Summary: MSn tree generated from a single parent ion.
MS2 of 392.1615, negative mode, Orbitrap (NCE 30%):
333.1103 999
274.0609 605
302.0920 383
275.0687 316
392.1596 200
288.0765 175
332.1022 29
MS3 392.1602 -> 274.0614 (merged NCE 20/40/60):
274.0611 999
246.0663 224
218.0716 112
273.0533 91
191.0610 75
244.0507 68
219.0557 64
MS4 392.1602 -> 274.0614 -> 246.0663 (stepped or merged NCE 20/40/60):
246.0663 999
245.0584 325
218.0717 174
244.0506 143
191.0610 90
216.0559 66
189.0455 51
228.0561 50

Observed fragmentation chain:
C22H22N3O4- -(C6H14O2)-> C16H8N3O2- -(CO)-> C15H8N3O-
Question: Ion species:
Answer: [M-H]-
Question: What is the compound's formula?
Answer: C22H23N3O4
Question: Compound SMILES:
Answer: C#Cc1cccc(Nc2ncnc3cc(OCCOC)c(OCCOC)cc23)c1
Question: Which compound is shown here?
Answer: Erlotinib
